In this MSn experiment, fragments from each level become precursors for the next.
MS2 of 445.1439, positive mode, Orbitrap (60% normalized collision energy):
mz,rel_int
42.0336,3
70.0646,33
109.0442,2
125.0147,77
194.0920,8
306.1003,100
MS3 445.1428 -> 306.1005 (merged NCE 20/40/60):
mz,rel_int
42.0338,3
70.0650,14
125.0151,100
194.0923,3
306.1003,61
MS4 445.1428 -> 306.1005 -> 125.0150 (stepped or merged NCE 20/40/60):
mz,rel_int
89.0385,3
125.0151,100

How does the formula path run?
C22H23ClFN4O3+ -(C7H6FNO)-> C15H17ClN3O2+ -(C8H11N3O2)-> C7H6Cl+
adduct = [M+H]+
formula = C22H22ClFN4O3
smiles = O=C(CN1CCC2(CC1)NC(=O)N(Cc1ccc(Cl)cc1)C2=O)Nc1ccccc1F
